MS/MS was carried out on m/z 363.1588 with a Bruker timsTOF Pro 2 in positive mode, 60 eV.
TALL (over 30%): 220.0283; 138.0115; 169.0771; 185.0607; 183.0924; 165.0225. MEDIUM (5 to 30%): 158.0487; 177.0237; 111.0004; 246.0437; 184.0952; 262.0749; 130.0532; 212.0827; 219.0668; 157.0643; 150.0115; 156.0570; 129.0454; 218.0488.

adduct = [M+H]+
formula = C18H23ClN4O2
smiles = CC(C)c1c(NC(=O)NC2(C)CCOC2)cnn1-c1ccccc1Cl
